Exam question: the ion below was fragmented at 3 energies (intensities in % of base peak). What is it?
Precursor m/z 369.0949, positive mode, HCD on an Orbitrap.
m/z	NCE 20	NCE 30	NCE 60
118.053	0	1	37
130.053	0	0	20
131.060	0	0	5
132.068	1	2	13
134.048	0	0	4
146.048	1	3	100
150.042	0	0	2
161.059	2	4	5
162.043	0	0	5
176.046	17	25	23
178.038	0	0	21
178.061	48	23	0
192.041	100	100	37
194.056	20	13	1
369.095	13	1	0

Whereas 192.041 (C8H6N3O3+) is the most intense fragment under gentle conditions, 146.048 (C8H6N2O+) prevails under harsh ones.
So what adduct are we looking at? [M+H]+. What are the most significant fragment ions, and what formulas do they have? 194.056 C8H8N3O3+, 192.041 C8H6N3O3+, 178.061 C8H8N3O2+, 176.046 C8H6N3O2+, 146.048 C8H6N2O+, 132.068 C8H8N2+, 130.053 C8H6N2+, 118.053 C7H6N2+. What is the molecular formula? C16H12N6O5. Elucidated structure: O=[N+]([O-])c1ccc2nc(COCc3nc4ccc([N+](=O)[O-])cc4[nH]3)[nH]c2c1.
